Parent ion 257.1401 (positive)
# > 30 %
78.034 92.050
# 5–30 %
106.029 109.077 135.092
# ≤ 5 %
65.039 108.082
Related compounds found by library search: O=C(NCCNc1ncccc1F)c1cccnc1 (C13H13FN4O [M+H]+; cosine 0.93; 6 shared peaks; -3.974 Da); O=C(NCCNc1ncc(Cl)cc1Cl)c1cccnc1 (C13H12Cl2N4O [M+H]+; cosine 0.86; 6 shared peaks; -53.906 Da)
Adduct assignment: [M+H]+
Give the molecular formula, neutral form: C14H16N4O
Structural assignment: Cc1ccnc(NCCNC(=O)c2cccnc2)c1
State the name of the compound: N-{2-[(4-methylpyridin-2-yl)amino]ethyl}pyridine-3-carboxamide
Which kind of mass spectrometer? Bruker timsTOF Pro 2
CE: 60 eV
CCS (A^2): 160.8
